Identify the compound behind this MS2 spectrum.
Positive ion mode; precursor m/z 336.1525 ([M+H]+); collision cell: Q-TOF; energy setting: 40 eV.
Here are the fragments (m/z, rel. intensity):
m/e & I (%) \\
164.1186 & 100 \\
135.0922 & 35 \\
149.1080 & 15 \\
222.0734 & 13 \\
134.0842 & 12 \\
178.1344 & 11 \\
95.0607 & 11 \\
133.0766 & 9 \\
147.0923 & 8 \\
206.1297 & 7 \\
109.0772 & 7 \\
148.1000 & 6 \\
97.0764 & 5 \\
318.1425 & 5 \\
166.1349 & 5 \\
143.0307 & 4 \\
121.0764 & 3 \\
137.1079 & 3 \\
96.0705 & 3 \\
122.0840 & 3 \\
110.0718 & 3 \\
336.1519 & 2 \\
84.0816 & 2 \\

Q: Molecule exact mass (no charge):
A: 335.1445
Q: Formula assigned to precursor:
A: C17H20F2N3O2+
Q: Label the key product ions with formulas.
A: 222.0734 C12H10F2NO+, 178.1344 C10H16N3+, 164.1186 C9H14N3+, 148.1000 C9H12N2+, 135.0922 C8H11N2+, 134.0842 C8H10N2+, 133.0766 C8H9N2+, 95.0607 C5H7N2+
Q: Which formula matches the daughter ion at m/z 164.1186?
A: C9H14N3+
Q: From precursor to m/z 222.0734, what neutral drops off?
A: C5H10N2O
Q: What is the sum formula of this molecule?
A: C17H19F2N3O2
Q: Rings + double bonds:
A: 9
Q: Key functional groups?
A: amide, benzene ring, piperidine, pyrazole, aryl fluoride
Q: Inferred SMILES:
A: Cc1cc(C2CCCN(C(=O)COc3ccc(F)c(F)c3)C2)[nH]n1
